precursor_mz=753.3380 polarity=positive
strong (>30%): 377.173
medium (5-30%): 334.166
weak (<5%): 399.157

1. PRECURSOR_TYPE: [2M+H]+
2. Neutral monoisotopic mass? 376.1648
3. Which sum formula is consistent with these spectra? C20H20N6O2
4. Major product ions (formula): 377.173 C20H21N6O2+, 334.166 C19H20N5O+
5. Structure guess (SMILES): CCc1c(C(=O)Nc2ccc3c(c2)N(C(N)=O)CC3)cnn1-c1ccccn1
6. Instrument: Bruker timsTOF Pro 2
7. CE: 20 eV
8. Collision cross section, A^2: 269.2
